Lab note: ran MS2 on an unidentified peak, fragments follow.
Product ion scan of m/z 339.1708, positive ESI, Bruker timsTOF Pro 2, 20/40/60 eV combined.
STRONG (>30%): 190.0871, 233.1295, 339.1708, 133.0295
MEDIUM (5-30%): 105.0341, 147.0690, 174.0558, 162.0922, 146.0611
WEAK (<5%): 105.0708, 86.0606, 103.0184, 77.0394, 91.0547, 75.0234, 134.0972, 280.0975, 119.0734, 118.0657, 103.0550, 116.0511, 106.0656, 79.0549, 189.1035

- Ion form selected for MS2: [M+H]+
- State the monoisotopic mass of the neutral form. 338.1630
- Best-matching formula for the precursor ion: C20H23N2O3+
- What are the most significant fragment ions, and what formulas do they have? 233.1295 C13H17N2O2+; 190.0871 C11H12NO2+; 174.0558 C10H8NO2+; 162.0922 C10H12NO+; 147.0690 C9H9NO+; 146.0611 C9H8NO+; 133.0295 C8H5O2+; 105.0341 C7H5O+
- Note: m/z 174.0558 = C10H8NO2+
- Product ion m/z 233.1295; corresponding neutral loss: C7H6O
- Structurally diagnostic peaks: 105.0341 = benzoyl, 77.0394 = phenyl
- What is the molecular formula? C20H22N2O3
- How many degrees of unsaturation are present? 11
- Which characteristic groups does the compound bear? amide, benzene ring
- What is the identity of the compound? N-ethyl-N-methyl-3-(2,3,4,5-tetrahydro-1,4-benzoxazepine-4-carbonyl)benzamide
- Please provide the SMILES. CCN(C)C(=O)c1cccc(C(=O)N2CCOc3ccccc3C2)c1
